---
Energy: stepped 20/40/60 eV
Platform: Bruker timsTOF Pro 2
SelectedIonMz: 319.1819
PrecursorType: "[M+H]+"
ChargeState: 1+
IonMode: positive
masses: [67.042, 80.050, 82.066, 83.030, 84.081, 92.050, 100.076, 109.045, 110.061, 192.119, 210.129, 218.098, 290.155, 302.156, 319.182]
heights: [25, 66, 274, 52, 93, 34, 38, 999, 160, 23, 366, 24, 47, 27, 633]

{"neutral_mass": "318.1744", "fragments": "290.155 C17H21FNO2+, 210.129 C12H17FNO+, 110.061 C6H8NO+, 109.045 C7H6F+, 100.076 C5H10NO+, 84.081 C5H10N+, 82.066 C5H8N+, 80.050 C5H6N+", "formula": "C18H23FN2O2", "smiles": "O(Cc1ccc(F)cc1)C1CCN(C(=O)C2C3CNCC32)CC1"}
